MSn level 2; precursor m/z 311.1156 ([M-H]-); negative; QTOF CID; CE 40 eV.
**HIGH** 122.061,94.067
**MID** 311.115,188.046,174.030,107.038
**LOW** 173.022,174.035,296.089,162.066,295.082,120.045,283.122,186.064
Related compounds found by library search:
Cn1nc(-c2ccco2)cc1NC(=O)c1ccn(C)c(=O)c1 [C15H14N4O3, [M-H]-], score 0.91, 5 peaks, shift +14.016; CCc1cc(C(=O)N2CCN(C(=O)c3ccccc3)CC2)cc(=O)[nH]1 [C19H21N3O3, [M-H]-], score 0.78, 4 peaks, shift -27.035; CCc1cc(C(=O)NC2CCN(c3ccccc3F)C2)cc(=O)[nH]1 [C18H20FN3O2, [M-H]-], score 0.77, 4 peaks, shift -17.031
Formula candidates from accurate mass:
C10H22Cl2N6O (-1.1 ppm), C8H18ClFN8O2 (+1.1 ppm), C16H16N4O3 (+2.0 ppm); 42 CHNOPSFCl formulas within 10 ppm
What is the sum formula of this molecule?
C16H16N4O3
What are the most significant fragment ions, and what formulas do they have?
188.046 C9H6N3O2-, 174.030 C8H4N3O2-, 122.061 C7H8NO-, 94.067 C6H8N-
2D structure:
CCc1cc(C(=O)Nc2cc(-c3ccco3)nn2C)cc(=O)[nH]1
